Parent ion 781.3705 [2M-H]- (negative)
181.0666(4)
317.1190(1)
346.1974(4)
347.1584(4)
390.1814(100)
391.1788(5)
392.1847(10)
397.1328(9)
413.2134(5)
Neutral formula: C23H25N3O3. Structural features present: carboxylic acid, amide, benzene ring, piperidine, pyrazole. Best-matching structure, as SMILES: Cc1c(C(=O)O)cnn1C1CCN(C(=O)CCc2ccc3ccccc3c2)CC1. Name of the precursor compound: 5-methyl-1-{1-[3-(naphthalen-2-yl)propanoyl]piperidin-4-yl}-1H-pyrazole-4-carboxylic acid. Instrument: Bruker timsTOF Pro 2. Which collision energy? 20/40/60 eV combined. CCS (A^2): 269.3.
